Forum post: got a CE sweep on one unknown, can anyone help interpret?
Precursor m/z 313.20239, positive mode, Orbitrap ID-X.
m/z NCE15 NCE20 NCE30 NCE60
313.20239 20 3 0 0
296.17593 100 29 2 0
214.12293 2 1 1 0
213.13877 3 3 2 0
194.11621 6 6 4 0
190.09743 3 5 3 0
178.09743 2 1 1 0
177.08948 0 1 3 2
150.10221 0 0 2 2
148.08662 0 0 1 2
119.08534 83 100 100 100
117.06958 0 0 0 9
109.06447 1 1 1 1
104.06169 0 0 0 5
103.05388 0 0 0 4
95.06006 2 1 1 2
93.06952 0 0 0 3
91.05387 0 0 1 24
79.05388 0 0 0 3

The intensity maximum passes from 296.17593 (C18H22N3O+) at low energy to 119.08534 (C9H11+) at high energy.
Adduct: [M+H]+
Fragments: 296.17593 C18H22N3O+, 119.08534 C9H11+, 91.05387 C7H7+
Formula: C18H24N4O
Smiles: CCc1cccc(CNC2CCC(=O)NC2c2cnn(C)c2)c1
Name: rac-(5R,6S)-5-{[(3-ethylphenyl)methyl]amino}-6-(1-methyl-1H-pyrazol-4-yl)piperidin-2-one
